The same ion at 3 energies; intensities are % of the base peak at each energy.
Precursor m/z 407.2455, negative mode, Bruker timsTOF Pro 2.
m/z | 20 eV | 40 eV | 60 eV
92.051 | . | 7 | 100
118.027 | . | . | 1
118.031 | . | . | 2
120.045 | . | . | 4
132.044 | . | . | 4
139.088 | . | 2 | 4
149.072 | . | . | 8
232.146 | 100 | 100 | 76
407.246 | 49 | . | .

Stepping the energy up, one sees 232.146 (C13H18N3O-) lose its lead to 92.051 (C6H6N-).
So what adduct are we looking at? [M-H]-. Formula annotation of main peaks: 232.146 C13H18N3O-, 92.051 C6H6N-. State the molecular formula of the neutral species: C24H32N4O2. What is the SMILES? CC(C)C(NC(=O)NC1CCN(CC(=O)Nc2ccccc2)CC1)c1ccccc1.
